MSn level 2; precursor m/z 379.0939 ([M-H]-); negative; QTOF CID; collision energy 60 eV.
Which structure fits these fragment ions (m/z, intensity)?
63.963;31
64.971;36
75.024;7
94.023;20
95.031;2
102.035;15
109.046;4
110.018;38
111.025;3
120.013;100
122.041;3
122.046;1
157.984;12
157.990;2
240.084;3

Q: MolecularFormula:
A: C18H18F2N2O3S
Q: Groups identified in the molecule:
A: amide; sulfonamide; benzene ring; aryl fluoride
Q: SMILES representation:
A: Cc1ccc(CNC(=O)c2ccc(F)c(S(=O)(=O)N3CCC3)c2)cc1F
Q: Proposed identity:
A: 3-(azetidine-1-sulfonyl)-4-fluoro-N-[(3-fluoro-4-methylphenyl)methyl]benzamide
